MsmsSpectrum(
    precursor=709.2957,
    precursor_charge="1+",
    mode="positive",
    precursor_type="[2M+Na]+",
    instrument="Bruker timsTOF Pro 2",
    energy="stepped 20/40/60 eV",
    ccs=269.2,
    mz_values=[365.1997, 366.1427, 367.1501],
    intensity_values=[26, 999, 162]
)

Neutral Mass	343.1532
Formula	C18H21N3O4
